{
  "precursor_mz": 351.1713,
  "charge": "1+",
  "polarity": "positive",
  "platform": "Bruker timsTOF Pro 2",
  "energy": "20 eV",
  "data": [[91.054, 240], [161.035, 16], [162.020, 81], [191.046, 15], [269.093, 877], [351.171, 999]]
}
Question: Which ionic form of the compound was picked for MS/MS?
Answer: [M+H]+
Question: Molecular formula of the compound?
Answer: C21H22N2O3
Question: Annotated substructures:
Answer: amide, benzene ring
Question: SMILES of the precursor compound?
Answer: C1CCC(N(Cc2ccccc2)C(=O)c2ccc3oc(=O)[nH]c3c2)CC1
Question: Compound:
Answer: N-benzyl-N-cyclohexyl-2-oxo-2,3-dihydro-1,3-benzoxazole-5-carboxamide
